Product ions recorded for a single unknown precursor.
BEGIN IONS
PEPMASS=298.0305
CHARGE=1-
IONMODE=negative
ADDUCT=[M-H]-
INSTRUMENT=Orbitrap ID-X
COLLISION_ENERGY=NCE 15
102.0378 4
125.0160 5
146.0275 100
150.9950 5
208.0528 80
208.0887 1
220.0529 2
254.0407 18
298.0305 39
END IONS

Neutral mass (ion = [M-H]-): 298.0305 + 1.0073 = 299.0378 Da.
Accurate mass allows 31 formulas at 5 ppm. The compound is C13H14ClNO3S (-1.7 ppm, 7 rings plus double bonds).
Consistent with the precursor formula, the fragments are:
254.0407 C12H13ClNOS-, loss of carbon dioxide (CO2)
208.0528 C11H11ClNO-, loss of C2H2O2S
150.9950 C8H4ClO-, loss of C5H9NO2S
146.0275 C5H8NO2S-, loss of C8H5ClO
125.0160 C7H6Cl-, loss of C6H7NO3S
102.0378 C4H8NS-, loss of C9H5ClO3
Likely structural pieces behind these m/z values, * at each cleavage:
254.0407 *C1(NC(=O)Cc2ccc(Cl)cc2)CCSC1
150.9950 *C(=O)Cc1ccc(Cl)cc1
146.0275 *NC1(C(=O)O)CCSC1
125.0160 *Cc1ccc(Cl)cc1
Match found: C13H14ClNO3S / O=C(O)C1(NC(=O)Cc2ccc(Cl)cc2)CCSC1
